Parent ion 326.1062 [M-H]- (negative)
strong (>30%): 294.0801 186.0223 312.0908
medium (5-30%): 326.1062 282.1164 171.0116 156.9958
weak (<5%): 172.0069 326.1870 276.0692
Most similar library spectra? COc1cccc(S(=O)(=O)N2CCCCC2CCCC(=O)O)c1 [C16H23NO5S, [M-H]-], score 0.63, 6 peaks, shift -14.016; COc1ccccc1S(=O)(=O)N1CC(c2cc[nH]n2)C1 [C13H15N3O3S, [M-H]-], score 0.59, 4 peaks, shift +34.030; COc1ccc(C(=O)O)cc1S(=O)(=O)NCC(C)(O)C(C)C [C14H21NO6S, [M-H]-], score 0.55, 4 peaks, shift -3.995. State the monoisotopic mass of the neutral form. 327.1140. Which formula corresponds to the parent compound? C15H21NO5S. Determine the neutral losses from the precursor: CH4O (methanol) to 294.0801. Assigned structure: COc1cccc(S(=O)(=O)N2CCC(CCC(=O)O)CC2)c1. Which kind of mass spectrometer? Orbitrap ID-X. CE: 30% (normalized).
